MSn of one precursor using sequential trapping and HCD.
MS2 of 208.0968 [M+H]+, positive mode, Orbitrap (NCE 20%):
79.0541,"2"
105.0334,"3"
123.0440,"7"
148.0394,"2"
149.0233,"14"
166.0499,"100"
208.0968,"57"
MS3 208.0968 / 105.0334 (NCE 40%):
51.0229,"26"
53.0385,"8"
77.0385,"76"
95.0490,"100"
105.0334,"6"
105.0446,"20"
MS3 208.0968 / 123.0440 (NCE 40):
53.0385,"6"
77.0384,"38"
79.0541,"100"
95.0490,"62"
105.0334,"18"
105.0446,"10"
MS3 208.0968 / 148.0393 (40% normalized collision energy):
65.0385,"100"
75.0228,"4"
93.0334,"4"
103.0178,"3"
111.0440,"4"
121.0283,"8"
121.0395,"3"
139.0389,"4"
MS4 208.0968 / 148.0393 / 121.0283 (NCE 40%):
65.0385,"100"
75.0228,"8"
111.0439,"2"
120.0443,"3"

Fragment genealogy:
C11H14NO3+, minus C4H9NO2 gives C7H5O+
C11H14NO3+, minus C4H7NO gives C7H7O2+
C11H14NO3+, minus C3H8O gives C8H6NO2+, minus CHN gives C7H5O2+
Q: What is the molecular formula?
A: C11H13NO3
Q: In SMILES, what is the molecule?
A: CC(C)NC(=O)c1ccc(C(=O)O)cc1
Q: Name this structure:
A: N-Isopropylterephthalamic acid
